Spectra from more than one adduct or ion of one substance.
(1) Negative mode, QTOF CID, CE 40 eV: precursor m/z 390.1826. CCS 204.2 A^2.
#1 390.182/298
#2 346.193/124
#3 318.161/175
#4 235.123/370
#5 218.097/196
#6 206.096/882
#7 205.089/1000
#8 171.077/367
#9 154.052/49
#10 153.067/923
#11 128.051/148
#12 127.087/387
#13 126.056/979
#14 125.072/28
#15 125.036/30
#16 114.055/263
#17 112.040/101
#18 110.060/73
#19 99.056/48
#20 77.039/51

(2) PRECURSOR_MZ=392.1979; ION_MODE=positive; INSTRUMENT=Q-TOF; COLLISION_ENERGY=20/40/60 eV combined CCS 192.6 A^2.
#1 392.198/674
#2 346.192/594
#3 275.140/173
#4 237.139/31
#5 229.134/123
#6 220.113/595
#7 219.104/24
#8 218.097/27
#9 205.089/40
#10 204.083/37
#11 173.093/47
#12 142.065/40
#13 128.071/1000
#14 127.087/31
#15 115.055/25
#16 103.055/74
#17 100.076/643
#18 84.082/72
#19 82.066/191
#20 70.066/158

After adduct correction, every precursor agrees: 391.1899 from 390.1826 as [M-H]-; 391.1906 from 392.1979 as [M+H]+.
Formula	C23H25N3O3
Fragments	from the [M-H]- precursor, 235.123 C16H15N2-, 206.096 C15H12N-, 153.067 C7H9N2O2-, 127.087 C6H11N2O-, 126.056 C6H8NO2-
Smiles	O=C(CN1CCCC1C(=O)O)NCC(c1ccccc1)c1c[nH]c2ccccc12
